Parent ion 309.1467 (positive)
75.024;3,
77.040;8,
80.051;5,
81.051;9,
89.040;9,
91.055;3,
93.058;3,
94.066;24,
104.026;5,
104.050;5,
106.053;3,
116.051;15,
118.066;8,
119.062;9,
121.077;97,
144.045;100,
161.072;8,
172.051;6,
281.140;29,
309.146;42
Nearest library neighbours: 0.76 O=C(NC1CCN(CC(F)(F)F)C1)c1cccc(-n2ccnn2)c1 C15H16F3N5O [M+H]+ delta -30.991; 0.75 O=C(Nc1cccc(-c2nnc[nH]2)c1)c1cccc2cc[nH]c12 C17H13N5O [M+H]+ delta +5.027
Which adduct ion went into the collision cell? [M+H]+
Give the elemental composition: C16H16N6O
Assign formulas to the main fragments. 144.045 C9H6NO+; 121.077 C7H9N2+; 94.066 C6H8N+
What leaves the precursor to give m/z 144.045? C7H11N5
Candidate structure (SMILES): C1CC(NC(=O)c2ccc(-n3ccnn3)cc2)Cc2cn[nH]c21
Instrument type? Bruker timsTOF Pro 2
Which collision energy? stepped 20/40/60 eV
Collision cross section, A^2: 186.6
